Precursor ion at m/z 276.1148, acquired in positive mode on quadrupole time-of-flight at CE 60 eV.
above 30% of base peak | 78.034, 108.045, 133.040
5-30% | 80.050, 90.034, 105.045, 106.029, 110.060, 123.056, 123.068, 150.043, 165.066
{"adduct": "[M+H]+", "neutral_mass": "275.1070", "precursor_ion": "C14H15FN3O2+", "fragments": "165.066 C8H9N2O2+, 108.045 C6H6NO+, 105.045 C6H5N2+, 80.050 C5H6N+, 78.034 C5H4N+", "formula": "C14H14FN3O2", "rdbe": "9", "groups": "methoxy; urea; benzene ring; pyridine; aryl fluoride", "smiles": "COc1ccc(CNC(=O)Nc2ccccc2F)cn1"}
